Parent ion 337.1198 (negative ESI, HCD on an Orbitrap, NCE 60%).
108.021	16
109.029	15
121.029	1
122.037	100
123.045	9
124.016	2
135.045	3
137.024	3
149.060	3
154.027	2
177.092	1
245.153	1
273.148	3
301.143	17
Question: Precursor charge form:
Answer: [M+Cl]-
Question: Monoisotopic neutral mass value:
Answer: 302.1518
Question: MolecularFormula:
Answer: C18H22O4
Question: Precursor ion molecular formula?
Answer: C18H22ClO4-
Question: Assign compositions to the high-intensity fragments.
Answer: 301.143 C18H21O4-; 135.045 C8H7O2-; 123.045 C7H7O2-; 122.037 C7H6O2-; 109.029 C6H5O2-; 108.021 C6H4O2-
Question: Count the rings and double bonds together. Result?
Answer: 8
Question: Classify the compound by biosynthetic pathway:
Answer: Shikimates and Phenylpropanoids > Lignans
Question: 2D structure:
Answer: c1(CC(C)C(C)Cc2ccc(O)c(O)c2)ccc(O)c(O)c1
Question: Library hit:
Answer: Masoprocol
